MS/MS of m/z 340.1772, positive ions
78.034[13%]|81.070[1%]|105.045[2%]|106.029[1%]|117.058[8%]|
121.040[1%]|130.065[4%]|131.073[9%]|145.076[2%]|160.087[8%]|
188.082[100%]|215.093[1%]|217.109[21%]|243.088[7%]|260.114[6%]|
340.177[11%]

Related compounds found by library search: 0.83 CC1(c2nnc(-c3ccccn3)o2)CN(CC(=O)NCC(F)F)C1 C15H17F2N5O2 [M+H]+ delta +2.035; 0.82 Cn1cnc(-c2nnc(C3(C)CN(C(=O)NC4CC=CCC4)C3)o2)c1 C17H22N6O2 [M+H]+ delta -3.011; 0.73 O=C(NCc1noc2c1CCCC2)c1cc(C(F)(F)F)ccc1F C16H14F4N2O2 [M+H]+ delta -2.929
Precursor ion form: [M+H]+
Predicted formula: C18H21N5O2
Predicted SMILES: CC1(c2nnc(-c3ccccn3)o2)CN(C(=O)NC2CC=CCC2)C1
Structure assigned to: N-(cyclohex-3-en-1-yl)-3-methyl-3-[5-(pyridin-2-yl)-1,3,4-oxadiazol-2-yl]azetidine-1-carboxamide
MS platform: Bruker timsTOF Pro 2
Collision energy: stepped 20/40/60 eV
CCS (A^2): 179.2
